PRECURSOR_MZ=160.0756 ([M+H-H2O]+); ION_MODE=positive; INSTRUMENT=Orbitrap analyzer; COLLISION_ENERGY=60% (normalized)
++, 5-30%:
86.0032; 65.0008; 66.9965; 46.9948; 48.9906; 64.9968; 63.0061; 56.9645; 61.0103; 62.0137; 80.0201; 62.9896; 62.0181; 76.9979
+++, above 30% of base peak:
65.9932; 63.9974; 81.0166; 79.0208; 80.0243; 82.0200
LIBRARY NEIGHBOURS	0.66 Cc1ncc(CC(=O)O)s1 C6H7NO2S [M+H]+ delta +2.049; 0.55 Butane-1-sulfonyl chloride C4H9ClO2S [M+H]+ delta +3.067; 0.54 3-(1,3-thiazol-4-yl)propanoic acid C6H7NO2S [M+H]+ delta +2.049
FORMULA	C10H11NO2
RDBE	6
